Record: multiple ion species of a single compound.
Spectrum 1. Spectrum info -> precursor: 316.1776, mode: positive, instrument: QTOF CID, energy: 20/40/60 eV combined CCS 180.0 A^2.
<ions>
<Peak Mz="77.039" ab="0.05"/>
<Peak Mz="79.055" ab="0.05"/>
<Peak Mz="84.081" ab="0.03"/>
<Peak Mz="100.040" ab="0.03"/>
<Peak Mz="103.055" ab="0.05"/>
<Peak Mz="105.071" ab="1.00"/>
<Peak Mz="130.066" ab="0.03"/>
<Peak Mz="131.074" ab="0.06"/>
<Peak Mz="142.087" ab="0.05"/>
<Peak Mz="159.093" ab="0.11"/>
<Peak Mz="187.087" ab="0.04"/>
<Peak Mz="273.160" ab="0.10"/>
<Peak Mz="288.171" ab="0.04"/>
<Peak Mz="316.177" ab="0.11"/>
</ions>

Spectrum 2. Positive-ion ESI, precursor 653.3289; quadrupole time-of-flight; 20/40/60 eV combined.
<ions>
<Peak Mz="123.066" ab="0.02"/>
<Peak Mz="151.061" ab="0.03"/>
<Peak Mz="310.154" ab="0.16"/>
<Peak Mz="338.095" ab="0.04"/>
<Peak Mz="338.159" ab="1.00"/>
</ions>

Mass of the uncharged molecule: 315.1703 from 316.1776 as [M+H]+; 315.1698 from 653.3289 as [2M+Na]+.
- Identify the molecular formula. C16H21N5O2
- Main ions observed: from the [2M+Na]+ precursor, 338.159 C16H21N5NaO2+
- Give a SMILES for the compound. c1cccc(Cc2nnn(CC(=O)NCC3CCCO3)n2)c1C
